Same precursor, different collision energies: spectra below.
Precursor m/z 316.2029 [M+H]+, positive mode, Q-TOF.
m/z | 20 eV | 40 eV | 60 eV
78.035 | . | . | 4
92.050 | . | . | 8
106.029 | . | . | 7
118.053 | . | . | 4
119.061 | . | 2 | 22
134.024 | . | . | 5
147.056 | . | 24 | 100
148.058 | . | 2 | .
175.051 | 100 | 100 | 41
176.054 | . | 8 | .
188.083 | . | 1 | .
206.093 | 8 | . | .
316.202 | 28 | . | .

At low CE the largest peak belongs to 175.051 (C9H7N2O2+); by high CE, 147.056 (C8H7N2O+) is largest.
formula	C18H25N3O2
smiles	CN(C(=O)c1cn(C)nc1-c1ccoc1)C1CCC(C)(C)CC1
